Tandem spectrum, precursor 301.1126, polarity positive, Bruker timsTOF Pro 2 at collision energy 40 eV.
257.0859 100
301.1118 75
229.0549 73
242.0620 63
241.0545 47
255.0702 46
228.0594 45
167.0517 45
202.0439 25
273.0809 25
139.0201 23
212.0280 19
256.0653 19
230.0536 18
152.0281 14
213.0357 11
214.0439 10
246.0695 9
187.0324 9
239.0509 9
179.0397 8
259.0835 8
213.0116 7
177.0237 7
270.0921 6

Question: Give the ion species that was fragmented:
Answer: [M+H]+
Question: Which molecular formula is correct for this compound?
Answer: C15H16N4OS
Question: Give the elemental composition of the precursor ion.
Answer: C15H17N4OS+
Question: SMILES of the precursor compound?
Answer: n1sc2c(N(CC)CCO)ncnc2c1-c1ccccc1
